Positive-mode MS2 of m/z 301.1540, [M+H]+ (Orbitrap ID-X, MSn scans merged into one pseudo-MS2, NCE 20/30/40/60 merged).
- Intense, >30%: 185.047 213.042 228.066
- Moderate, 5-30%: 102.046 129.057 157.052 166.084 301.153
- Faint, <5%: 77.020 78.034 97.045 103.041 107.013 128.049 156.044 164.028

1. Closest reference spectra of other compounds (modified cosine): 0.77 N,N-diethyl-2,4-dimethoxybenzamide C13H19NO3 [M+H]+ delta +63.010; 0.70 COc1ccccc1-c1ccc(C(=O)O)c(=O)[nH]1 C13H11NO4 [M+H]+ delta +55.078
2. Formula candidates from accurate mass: C14H24ClF3O (-0.2 ppm), C17H20N2O3 (-2.2 ppm), C9H22ClFN6O2 (-3.2 ppm), C10H26ClN4O2P (-4.9 ppm); 15 CHNOPSFCl formulas within 5 ppm
3. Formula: C17H20N2O3
4. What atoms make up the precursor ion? C17H21N2O3+
5. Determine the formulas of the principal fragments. 228.066 C13H10NO3+; 213.042 C12H7NO3+; 185.047 C11H7NO2+; 157.052 C10H7NO+; 156.044 C10H6NO+
6. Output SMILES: CCN(CC)C(=O)c1cccnc1Oc1ccccc1OC
7. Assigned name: N,N-diethyl-2-(2-methoxyphenoxy)nicotinamide
